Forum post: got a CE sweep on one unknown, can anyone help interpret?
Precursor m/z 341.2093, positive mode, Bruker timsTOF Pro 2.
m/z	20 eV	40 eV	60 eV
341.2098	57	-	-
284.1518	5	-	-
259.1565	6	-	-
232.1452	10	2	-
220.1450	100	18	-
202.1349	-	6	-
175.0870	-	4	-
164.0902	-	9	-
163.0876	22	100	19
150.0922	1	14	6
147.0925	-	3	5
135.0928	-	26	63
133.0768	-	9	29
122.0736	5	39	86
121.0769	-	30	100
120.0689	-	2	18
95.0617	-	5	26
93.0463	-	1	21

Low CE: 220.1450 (C12H18N3O+) most intense. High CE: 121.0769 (C7H9N2+) most intense.
ADDUCT	[M+H]+
FRAGMENTS	232.1452 C13H18N3O+, 220.1450 C12H18N3O+, 163.0876 C9H11N2O+, 150.0922 C9H12NO+, 135.0928 C8H11N2+, 133.0768 C8H9N2+, 122.0736 C6H8N3+, 121.0769 C7H9N2+
FORMULA	C18H24N6O
SMILES	Cc1cnc(NCC2CCC(=O)N(C3CC3)C2c2nccn2C)nc1
NAME	(5R,6S)-1-cyclopropyl-6-(1-methyl-1H-imidazol-2-yl)-5-{[(5-methylpyrimidin-2-yl)amino]methyl}piperidin-2-one
